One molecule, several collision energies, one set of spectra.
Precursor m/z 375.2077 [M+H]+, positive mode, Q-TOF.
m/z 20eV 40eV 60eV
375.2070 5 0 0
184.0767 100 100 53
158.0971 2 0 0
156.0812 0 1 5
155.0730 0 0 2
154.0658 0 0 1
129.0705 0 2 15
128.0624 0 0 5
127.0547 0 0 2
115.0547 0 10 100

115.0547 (C9H7+) becomes the base peak at high energy, while 184.0767 (C12H10NO+) holds that role at low energy.
- Annotated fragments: 184.0767 C12H10NO+; 129.0705 C10H9+; 115.0547 C9H7+
- From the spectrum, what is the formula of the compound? C24H26N2O2
- SMILES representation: Cn1c(C(=O)NCC2(c3ccccc3)CCOCC2)ccc1-c1ccccc1
